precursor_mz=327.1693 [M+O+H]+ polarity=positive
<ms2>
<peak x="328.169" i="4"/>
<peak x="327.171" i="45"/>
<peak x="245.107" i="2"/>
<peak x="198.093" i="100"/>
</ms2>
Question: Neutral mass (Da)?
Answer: 310.1681
Question: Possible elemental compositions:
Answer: C16H26ClF3 (-1.3 ppm), C19H22N2O2 (-3.3 ppm), C12H27N2O5P (+4.4 ppm), C11H23FN4O5 (+6.0 ppm), C17H27O3P (-8.6 ppm); 25 CHNOPSFCl formulas within 10 ppm
Question: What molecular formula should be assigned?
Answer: C19H22N2O2
Question: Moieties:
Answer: alcohol, tertiary amine, benzene ring, pyridine, piperidine, pyrrolidine
Question: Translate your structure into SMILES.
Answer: OCC1C2CN(Cc3ccccc3OCc3ccccn3)CC12
Question: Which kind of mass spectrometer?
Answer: Bruker timsTOF Pro 2
Question: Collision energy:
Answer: 20 eV
Question: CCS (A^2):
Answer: 173.1
